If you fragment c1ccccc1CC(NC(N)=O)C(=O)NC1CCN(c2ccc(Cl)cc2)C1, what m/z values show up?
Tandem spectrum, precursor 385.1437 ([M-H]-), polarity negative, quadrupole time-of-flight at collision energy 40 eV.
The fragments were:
    m/z 91.0565 intensidad 6.4
    m/z 131.0508 intensidad 2.2
    m/z 140.0279 intensidad 6.5
    m/z 146.0605 intensidad 5.7
    m/z 152.0267 intensidad 2.9
    m/z 167.0382 intensidad 4.2
    m/z 186.0926 intensidad 20.6
    m/z 193.0549 intensidad 10.4
    m/z 195.0710 intensidad 12.8
    m/z 221.0524 intensidad 3.0
    m/z 223.0649 intensidad 17.1
    m/z 250.0763 intensidad 100.0
    m/z 325.1120 intensidad 66.5
    m/z 342.1418 intensidad 10.9
CCS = 199.3
